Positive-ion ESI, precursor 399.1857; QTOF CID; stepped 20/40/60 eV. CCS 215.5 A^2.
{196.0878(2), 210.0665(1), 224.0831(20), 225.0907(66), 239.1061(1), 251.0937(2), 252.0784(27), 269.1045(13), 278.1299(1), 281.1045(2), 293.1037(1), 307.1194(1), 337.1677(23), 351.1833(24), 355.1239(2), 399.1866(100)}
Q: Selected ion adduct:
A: [M+H]+
Q: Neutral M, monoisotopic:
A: 398.1776
Q: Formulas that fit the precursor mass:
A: C13H28ClFN8OS (+1.2 ppm), C21H26N4O2S (+2.0 ppm), C18H30N4O2S2 (-6.5 ppm), C17H29ClF6O (-6.8 ppm), C16H24F2N8S (-7.1 ppm); 102 CHNOPSFCl formulas within 10 ppm
Q: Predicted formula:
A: C21H26N4O2S
Q: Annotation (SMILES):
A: CCC(CC)(CNC(=O)c1cccc(-c2c[nH]c3nc(=O)n(C)c-3c2)c1)SC
